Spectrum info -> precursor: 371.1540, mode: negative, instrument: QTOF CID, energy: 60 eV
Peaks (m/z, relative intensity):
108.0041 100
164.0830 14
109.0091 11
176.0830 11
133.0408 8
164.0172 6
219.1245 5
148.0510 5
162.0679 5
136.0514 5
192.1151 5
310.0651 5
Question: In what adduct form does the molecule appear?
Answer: [M-H]-
Question: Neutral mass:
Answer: 372.1620
Question: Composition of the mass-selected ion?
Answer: C19H23N4O2S-
Question: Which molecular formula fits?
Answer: C19H24N4O2S
Question: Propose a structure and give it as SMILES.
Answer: CSc1ccc(C(=O)N2CCCC(c3n[nH]cc3C(=O)N(C)C)C2)cc1
Question: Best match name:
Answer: N,N-dimethyl-3-{1-[4-(methylsulfanyl)benzoyl]piperidin-3-yl}-1H-pyrazole-4-carboxamide
